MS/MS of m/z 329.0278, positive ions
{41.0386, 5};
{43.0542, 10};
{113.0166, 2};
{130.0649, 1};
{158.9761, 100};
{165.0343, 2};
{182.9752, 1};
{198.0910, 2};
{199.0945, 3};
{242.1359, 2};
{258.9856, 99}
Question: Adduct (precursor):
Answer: [M+H]+
Question: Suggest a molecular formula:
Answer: C14H14Cl2N2OS
Question: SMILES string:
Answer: CC(C)C(=O)Nc1ncc(Cc2cccc(Cl)c2Cl)s1
Question: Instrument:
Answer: Orbitrap ID-X
Question: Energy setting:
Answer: NCE 60
